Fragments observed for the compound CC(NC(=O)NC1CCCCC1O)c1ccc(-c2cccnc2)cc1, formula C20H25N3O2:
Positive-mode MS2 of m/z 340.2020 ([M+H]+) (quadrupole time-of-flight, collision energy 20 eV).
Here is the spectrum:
# Abundant (>30%)
98.0973 [C6H12N+], 116.1077 [C6H14NO+], 182.0970 [C13H12N+], 225.1029 [C14H13N2O+], 340.2033 [C20H26N3O2+]
# Less abundant (5-30%)
141.1027 [C7H13N2O+]
# Low abundance (<5%)
81.0710 [C6H9+], 322.1932 [C20H24N3O+]
